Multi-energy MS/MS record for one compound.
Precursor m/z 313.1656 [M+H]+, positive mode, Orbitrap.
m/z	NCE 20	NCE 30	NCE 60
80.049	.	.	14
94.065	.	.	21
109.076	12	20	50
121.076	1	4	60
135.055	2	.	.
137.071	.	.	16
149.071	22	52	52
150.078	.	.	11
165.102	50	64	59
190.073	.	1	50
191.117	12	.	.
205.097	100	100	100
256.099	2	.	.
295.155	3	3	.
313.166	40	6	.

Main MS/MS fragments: 205.097 C11H13N2O2+; 191.117 C11H15N2O+; 190.073 C10H10N2O2+; 165.102 C9H13N2O+; 150.078 C8H10N2O+; 149.071 C8H9N2O+; 137.071 C7H9N2O+; 121.076 C7H9N2+
So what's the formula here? C17H20N4O2
SMILES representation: COc1cnc2c(c1)CCCN2C(=O)C1CC1c1ccnn1C
